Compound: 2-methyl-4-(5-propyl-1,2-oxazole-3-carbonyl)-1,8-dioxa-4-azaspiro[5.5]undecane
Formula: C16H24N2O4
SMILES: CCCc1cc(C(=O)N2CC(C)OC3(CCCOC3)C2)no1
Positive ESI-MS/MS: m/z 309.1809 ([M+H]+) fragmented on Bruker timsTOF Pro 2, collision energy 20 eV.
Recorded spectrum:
(79.055,3)  (97.065,100)  (195.113,37)  (209.129,4)  (213.124,8)
(225.124,10)  (309.182,24)
CCS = 171.9
